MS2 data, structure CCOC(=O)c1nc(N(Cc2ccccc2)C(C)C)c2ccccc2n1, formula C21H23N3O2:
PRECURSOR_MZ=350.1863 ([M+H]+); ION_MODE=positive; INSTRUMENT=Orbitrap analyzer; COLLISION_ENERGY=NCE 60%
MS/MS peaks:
mz = [91.0539, 208.0870, 234.1028, 236.1185];
y = [1000, 133, 64, 46];
label = ["C7H7+", "C13H10N3+", "C15H12N3+", "C15H14N3+"]
